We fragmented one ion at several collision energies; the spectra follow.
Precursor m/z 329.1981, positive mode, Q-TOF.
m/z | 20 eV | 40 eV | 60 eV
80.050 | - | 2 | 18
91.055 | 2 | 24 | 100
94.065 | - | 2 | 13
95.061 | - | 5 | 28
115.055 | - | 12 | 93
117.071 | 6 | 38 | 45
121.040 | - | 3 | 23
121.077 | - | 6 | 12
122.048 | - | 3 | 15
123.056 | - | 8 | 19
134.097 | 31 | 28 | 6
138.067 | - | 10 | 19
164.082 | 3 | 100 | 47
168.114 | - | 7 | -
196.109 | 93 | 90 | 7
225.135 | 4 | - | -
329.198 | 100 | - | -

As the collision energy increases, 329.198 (C18H25N4O2+) gives way to 91.055 (C7H7+) as the dominant ion.
Q: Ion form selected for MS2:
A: [M+H]+
Q: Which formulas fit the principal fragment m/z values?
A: 196.109 C9H14N3O2+, 164.082 C8H10N3O+, 138.067 C6H8N3O+, 134.097 C9H12N+, 123.056 C6H7N2O+, 122.048 C6H6N2O+, 121.077 C7H9N2+, 121.040 C6H5N2O+
Q: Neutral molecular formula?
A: C18H24N4O2
Q: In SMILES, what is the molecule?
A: COCCn1nc(C)c(NC(=O)NC2CC2c2ccccc2)c1C
